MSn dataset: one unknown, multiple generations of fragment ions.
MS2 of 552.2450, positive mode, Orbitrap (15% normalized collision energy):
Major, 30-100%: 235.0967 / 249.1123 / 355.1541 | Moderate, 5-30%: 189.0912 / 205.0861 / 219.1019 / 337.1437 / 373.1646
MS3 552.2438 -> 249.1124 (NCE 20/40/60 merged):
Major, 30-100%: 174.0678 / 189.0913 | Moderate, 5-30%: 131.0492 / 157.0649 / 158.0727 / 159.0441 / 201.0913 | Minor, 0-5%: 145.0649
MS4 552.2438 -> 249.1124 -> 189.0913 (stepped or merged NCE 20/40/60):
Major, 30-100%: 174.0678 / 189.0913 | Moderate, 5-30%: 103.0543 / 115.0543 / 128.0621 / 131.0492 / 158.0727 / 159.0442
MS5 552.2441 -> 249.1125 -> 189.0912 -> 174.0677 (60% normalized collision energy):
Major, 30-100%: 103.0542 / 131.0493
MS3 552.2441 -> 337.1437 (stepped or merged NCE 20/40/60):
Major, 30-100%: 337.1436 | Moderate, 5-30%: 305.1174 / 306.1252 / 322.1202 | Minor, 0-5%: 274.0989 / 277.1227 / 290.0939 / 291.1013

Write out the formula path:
C27H38NO11+ -(C13H21NO7)-> C14H17O4+ -(C2H4O2)-> C12H13O2+ -(CH3)-> C11H10O2+
C27H38NO11+ -(C6H17NO7)-> C21H21O4+
Adduct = [M+NH4]+
Formula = C27H34O11
Class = Lignan glycosides
Name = Phillyrin
Smiles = O(C)c1cc(C2OCC3C(c4ccc(OC5OC(CO)C(O)C(O)C5O)c(OC)c4)OCC23)ccc1OC
